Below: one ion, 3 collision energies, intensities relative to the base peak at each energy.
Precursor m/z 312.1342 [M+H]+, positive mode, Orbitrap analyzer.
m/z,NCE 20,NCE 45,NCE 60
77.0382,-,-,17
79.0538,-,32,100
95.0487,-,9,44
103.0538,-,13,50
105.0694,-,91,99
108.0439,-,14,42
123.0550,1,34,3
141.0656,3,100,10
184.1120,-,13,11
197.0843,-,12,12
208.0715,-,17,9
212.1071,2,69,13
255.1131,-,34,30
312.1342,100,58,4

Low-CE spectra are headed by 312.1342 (C17H18N3O3+); high-CE spectra are headed by 79.0538 (C6H7+).
formula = C17H17N3O3
smiles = Cc1ccc(C)c(Oc2ccc(CN3C(=O)CNC3=O)cn2)c1
